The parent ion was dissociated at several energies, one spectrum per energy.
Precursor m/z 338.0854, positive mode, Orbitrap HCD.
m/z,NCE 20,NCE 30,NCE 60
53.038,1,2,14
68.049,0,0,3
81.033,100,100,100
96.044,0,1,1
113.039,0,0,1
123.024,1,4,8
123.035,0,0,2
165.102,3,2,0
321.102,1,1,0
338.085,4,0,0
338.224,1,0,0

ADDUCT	[M+H]+
FORMULA	C16H16FNO4S
SMILES	O=C(c1cccc(F)c1)N1CCC(S(=O)(=O)Cc2ccco2)C1
